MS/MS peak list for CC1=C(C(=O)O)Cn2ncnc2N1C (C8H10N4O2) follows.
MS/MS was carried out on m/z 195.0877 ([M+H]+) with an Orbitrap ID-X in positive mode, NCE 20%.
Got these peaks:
151.0978 131
177.0773 154
195.0877 999
